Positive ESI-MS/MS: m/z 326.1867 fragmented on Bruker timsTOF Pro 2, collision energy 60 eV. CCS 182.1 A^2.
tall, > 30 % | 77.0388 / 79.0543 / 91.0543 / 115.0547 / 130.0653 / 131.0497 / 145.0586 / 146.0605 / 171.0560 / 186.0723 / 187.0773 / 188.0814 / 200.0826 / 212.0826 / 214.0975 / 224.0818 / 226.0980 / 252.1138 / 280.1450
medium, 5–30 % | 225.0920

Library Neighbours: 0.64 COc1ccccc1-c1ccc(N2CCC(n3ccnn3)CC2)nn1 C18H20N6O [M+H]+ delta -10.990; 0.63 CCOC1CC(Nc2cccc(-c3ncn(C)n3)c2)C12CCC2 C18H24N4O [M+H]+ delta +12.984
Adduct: [M+H]+
Neutral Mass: 325.1790
Formula: C19H23N3O2
Fragments: 252.1138 C15H14N3O+; 226.0980 C13H12N3O+; 212.0826 C12H10N3O+; 200.0826 C11H10N3O+; 171.0560 C10H7N2O+
Groups: alcohol; methoxy; benzene ring; piperidine
Smiles: COc1ccccc1-c1ccc(N2CC3CCC2C(CO)C3)nn1
Name: {2-[6-(2-methoxyphenyl)pyridazin-3-yl]-2-azabicyclo[2.2.2]octan-6-yl}methanol
